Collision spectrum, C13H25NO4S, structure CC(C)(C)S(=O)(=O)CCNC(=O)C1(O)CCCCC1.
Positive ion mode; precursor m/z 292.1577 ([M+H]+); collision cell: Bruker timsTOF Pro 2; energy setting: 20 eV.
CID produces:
intense (>30%): 218.0852 [C9H16NO3S+], 274.1473 [C13H24NO3S+]
moderate (5-30%): 92.0169 [C2H6NOS+], 109.0655 [C7H9O+], 110.0278 [C2H8NO2S+], 136.0074 [C3H6NO3S+], 166.0902 [C6H16NO2S+], 200.0740 [C9H14NO2S+], 220.0815, 236.0947 [C9H18NO4S+], 292.1579 [C13H26NO4S+]
faint (<5%): 81.0707 [C6H9+], 83.0506 [C5H7O+], 205.0861, 276.1427
